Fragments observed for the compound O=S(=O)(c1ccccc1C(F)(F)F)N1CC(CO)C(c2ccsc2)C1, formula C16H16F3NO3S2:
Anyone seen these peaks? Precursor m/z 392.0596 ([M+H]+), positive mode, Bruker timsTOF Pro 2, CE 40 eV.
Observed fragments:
ABUNDANT (>30%):
97.0108, 115.0545, 123.0269, 137.0423, 145.0264, 149.0423, 208.9883, 218.0090
LESS ABUNDANT (5-30%):
91.0547, 103.0546, 110.0187, 134.0187, 135.0264, 136.0270, 147.0268, 150.0411, 164.0532, 165.9959, 210.9847, 238.0142
CCS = 177.1
